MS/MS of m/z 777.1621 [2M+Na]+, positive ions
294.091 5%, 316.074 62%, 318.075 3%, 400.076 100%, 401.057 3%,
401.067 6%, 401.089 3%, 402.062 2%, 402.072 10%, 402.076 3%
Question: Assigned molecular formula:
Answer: C17H19N3O3S2
Question: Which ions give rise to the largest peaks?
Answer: 400.076 C17H19N3NaO3S2+
Question: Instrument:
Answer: Bruker timsTOF Pro 2
Question: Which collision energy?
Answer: 60 eV
Question: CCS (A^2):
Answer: 283.1
